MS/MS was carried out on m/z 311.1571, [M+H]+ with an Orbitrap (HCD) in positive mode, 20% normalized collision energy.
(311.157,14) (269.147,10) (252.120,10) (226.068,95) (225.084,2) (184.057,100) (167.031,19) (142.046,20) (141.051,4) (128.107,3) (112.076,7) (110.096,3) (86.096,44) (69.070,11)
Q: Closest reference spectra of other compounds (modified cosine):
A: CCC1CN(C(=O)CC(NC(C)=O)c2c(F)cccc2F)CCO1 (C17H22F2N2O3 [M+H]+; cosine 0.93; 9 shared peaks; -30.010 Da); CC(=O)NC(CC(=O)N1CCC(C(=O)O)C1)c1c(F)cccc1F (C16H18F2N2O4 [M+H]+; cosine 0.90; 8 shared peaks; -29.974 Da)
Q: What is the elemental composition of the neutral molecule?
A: C16H20F2N2O2
Q: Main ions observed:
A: 226.068 C11H10F2NO2+; 184.057 C9H8F2NO+; 167.031 C9H5F2O+; 142.046 C7H6F2N+; 86.096 C5H12N+
Q: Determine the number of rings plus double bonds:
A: 7
Q: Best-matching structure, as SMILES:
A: CC(=O)NC(CC(=O)NC1CCCC1)c1c(F)cccc1F
